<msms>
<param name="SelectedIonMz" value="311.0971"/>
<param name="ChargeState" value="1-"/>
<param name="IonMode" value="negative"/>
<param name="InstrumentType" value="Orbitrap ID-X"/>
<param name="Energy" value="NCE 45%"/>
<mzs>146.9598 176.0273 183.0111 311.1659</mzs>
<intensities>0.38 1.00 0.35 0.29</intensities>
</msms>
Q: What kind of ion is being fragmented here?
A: [M-H]-
Q: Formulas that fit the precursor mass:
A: C16H16N4OS (-0.3 ppm), C15H18ClFN2O2 (+0.9 ppm), C14H18FN2O3P (+1.5 ppm), C8H20N6O3S2 (+1.7 ppm), C13H14F2N4O3 (+3.1 ppm); 25 CHNOPSFCl formulas within 5 ppm
Q: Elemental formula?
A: C16H16N4OS
Q: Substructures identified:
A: amide, pyridine, thiazole
Q: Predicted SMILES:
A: Cc1ccc(C)n1CC(=O)Nc1nc(-c2ccccn2)cs1
